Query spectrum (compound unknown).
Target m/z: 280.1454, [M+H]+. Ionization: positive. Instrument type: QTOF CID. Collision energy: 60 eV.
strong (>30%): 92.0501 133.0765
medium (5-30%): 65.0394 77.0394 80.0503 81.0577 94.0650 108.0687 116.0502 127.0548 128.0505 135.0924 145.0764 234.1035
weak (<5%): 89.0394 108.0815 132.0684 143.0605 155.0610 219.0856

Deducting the [M+H]+ adduct from the precursor gives 280.1454 - 1.0073 = 279.1381 Da.
Taking C17H17N3O from the 15 candidates at 10 ppm (+3.4 ppm error, RDBE 11).
Formulas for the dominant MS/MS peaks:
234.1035 C15H12N3+, loss of C2H6O
133.0765 C8H9N2+, loss of C9H9NO
116.0502 C8H6N+, loss of C9H12N2O
108.0687 C6H8N2+, loss of C11H10NO
92.0501 C6H6N+, loss of C11H12N2O
80.0503 C5H6N+, loss of C12H12N2O
77.0394 C6H5+, loss of C11H13N3O; phenyl
Taken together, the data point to Cc1cccc(N2CCOC(c3cccc(C#N)c3)C2)n1 (C17H17N3O).
